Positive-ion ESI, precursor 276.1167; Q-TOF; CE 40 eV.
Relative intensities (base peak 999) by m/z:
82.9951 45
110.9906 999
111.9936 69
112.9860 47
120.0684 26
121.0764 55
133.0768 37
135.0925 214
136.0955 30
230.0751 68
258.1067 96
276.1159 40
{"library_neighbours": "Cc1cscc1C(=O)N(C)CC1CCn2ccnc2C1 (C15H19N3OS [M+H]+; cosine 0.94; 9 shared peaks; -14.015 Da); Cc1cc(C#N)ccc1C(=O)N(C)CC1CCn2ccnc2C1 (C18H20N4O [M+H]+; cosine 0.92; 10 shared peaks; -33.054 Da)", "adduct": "[M+H]+", "neutral_mass": "275.1092", "candidate_formulas": "C14H17N3OS (+0.7 ppm), C9H20F2NO4P (-1.4 ppm), C11H18FN3O2S (-3.5 ppm), C8H20Cl2FN5 (+5.2 ppm), C6H16ClF2N7O (+7.7 ppm); 25 CHNOPSFCl formulas within 10 ppm", "formula": "C14H17N3OS", "rdbe": "8", "name": "N-({5H,6H,7H,8H-imidazo[1,2-a]pyridin-7-yl}methyl)-N-methylthiophene-3-carboxamide", "smiles": "CN(CC1CCn2ccnc2C1)C(=O)c1ccsc1"}
